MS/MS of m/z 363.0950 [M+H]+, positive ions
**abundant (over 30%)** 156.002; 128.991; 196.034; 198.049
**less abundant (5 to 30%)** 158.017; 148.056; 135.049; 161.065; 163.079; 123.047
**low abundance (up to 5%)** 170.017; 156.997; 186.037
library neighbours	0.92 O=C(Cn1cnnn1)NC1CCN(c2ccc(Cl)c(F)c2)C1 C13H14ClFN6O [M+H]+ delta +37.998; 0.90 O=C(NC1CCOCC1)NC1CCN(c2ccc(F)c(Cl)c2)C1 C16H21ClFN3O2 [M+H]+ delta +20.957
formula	C15H20ClFN2O3S
precursor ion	C15H21ClFN2O3S+
smiles	CC(C)S(=O)(=O)CC(=O)NC1CCN(c2ccc(F)c(Cl)c2)C1
instrument	Bruker timsTOF Pro 2
collision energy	60 eV
ccs	181.8
